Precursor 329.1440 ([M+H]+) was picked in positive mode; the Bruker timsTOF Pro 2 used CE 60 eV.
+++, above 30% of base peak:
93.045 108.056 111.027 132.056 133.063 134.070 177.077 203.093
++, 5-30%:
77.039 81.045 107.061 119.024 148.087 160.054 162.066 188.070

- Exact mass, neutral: 328.1358
- Empirical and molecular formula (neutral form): C17H20N4OS
- What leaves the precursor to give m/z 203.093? C7H10S
- Title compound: 3-methyl-N-[(3-methylthiophen-2-yl)methyl]-N-(propan-2-yl)-[1,2,4]triazolo[4,3-a]pyridine-6-carboxamide
- Connectivity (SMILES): Cc1ccsc1CN(C(=O)c1ccc2nnc(C)n2c1)C(C)C
